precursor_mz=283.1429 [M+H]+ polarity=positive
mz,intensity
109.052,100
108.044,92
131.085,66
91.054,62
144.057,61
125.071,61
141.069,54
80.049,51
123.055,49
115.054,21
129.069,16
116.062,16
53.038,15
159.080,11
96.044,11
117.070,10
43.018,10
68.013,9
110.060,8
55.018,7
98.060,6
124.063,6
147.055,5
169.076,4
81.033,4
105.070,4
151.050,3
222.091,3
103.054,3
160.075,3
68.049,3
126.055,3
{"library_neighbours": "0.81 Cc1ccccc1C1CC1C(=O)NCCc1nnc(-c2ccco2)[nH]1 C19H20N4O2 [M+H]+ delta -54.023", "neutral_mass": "282.1368", "formula": "C17H18N2O2", "smiles": "CC1(c2ccccc2)CC1C(=O)NCc1cncc(O)c1", "instrument": "Orbitrap ID-X", "collision_energy": "NCE 60%"}
